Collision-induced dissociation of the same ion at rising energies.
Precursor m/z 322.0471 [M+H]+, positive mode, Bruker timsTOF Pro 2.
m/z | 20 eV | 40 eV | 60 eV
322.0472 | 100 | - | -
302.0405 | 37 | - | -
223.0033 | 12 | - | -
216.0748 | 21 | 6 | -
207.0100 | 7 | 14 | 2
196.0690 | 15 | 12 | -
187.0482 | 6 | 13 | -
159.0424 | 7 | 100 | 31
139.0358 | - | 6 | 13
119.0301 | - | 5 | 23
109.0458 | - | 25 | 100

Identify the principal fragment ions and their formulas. 302.0405 C11H10F2N3O3S+; 223.0033 C8H6F3O2S+; 159.0424 C8H6F3+; 139.0358 C8H5F2+
Which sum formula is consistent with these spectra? C11H10F3N3O3S
What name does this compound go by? 4-methyl-N-(5-methyl-1,2,4-oxadiazol-3-yl)-3-(trifluoromethyl)benzene-1-sulfonamide
Give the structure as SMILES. Cc1nc(NS(=O)(=O)c2ccc(C)c(C(F)(F)F)c2)no1
